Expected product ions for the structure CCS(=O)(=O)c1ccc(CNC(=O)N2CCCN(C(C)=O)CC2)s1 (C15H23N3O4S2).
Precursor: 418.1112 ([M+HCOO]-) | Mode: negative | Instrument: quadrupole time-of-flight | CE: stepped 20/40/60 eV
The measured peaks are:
pk 372.1058 100
pk 174.9889 35
pk 229.9956 14
pk 80.9807 4
pk 141.1025 4
pk 93.0019 3
